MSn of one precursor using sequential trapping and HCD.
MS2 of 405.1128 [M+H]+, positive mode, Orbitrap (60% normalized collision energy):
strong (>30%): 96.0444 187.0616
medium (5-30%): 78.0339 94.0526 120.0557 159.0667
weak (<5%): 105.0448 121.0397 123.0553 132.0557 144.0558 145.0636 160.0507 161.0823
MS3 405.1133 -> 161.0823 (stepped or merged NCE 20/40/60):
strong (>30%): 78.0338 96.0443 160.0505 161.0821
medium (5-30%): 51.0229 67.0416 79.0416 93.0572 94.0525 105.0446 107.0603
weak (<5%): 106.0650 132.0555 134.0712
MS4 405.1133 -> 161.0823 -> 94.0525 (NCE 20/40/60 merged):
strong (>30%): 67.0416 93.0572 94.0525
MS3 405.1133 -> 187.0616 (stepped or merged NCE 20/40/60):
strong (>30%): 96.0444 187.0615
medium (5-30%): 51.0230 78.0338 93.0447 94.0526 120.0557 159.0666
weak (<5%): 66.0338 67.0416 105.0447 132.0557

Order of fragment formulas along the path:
C20H17N6O2S+ -(C12H8N2O2S)-> C8H9N4+
C20H17N6O2S+ -(C11H10N2OS)-> C9H7N4O+
1. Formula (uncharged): C20H16N6O2S
2. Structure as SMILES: Nc1c(C(=O)Nc2cccc(NC(=O)c3cccs3)c2)cnn1-c1ccccn1
